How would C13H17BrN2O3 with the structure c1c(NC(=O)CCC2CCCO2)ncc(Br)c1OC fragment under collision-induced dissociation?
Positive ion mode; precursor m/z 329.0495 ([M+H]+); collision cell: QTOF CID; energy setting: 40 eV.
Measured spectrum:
No.;mz;RA;annotation
1;79.054;20;C6H7+
2;81.034;11;C5H5O+
3;81.070;51;C6H9+
4;85.029;100;C4H5O2+
5;109.065;21;C7H9O+
6;124.064;6;C6H8N2O+
7;127.076;60;C7H11O2+
8;185.956;8;C6H5BrNO+
9;202.982;94;C6H8BrN2O+
10;230.958;8;
CCS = 164.1
